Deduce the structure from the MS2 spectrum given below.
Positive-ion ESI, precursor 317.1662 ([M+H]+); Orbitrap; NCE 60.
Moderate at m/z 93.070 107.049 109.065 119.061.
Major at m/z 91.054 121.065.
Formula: C18H21FN2O2
Smiles: COc1ccccc1CN1CCC(COc2ccc(F)cn2)C1
